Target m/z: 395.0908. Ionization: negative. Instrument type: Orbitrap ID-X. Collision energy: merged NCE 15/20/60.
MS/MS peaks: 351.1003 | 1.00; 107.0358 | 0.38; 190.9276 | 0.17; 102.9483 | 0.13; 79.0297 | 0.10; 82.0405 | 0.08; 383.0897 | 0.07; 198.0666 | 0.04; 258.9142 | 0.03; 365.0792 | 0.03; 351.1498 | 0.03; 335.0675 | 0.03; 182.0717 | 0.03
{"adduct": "[M-H]-", "formula": "C20H17ClN4O3", "smiles": "COc1ccc2c(c1)C(c1ccc(Cl)cc1)=NC(CC(=O)O)c1nnc(C)n1-2", "name": "I-BET762 carboxylic acid"}
